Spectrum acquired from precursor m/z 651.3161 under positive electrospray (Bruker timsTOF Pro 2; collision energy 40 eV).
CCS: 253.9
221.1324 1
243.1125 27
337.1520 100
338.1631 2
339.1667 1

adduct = [2M+Na]+
formula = C18H22N2O3
fragments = 337.1520 C18H22N2NaO3+
smiles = COc1c(C)cnc(CN(C)C(=O)COc2ccccc2)c1C
